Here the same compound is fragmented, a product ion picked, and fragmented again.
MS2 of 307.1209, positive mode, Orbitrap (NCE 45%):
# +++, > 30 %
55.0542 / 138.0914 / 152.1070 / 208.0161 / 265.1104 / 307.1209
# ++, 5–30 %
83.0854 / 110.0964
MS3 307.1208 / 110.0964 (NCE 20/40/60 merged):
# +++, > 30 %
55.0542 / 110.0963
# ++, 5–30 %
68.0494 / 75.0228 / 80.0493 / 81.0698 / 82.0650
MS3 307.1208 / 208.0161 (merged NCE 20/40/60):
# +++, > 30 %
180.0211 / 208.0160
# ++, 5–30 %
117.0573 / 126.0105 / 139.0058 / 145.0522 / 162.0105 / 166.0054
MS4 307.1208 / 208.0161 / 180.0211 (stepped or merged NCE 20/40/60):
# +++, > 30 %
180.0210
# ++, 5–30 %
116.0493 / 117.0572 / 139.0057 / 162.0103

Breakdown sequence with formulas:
C16H20ClN2O2+, minus C9H8ClNO2 gives C7H12N+
C16H20ClN2O2+, minus C6H13N gives C10H7ClNO2+, minus CO gives C9H7ClNO+
Question: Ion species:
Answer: [M+H]+
Question: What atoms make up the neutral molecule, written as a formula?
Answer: C16H19ClN2O2
Question: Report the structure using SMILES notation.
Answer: O=C1CC(N2CCCCCC2)C(=O)N1c1ccc(Cl)cc1
